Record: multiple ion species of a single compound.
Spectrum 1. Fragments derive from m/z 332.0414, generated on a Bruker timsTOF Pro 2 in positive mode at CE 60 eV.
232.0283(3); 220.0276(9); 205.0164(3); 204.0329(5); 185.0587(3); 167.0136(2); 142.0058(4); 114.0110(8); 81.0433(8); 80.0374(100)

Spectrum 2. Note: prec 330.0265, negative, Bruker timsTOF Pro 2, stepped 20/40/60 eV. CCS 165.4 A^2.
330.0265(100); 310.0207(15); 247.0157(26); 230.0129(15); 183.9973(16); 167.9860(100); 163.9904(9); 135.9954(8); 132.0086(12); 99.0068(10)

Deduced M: 331.0341 from 332.0414 as [M+H]+; 331.0338 from 330.0265 as [M-H]-.
Formula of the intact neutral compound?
C13H9ClF3N3O2
Annotated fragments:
from the [M-H]- precursor, 310.0207 C13H7ClF2N3O2-, 230.0129 C11H5ClN3O-, 183.9973 C8H4ClFNO-, 167.9860 C7H3ClNO2-, 132.0086 C7H2NO2-
Best-matching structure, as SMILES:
n1ccc(C(=O)Nc2ccc(Cl)cc2OCC(F)(F)F)cn1
